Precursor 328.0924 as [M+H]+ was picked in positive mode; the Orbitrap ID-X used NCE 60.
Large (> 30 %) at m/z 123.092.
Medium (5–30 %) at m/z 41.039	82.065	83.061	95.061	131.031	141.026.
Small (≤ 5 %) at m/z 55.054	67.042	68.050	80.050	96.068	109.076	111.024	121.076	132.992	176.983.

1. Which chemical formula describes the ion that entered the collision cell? C14H16F2N3O2S+
2. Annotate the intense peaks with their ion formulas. 123.092 C7H11N2+, 95.061 C5H7N2+, 83.061 C4H7N2+
3. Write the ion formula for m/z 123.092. C7H11N2+
4. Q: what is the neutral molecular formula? C14H15F2N3O2S
5. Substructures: sulfonamide, benzene ring, imidazole, aryl fluoride
6. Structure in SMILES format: Cc1nccn1CC1CN(S(=O)(=O)c2cc(F)cc(F)c2)C1
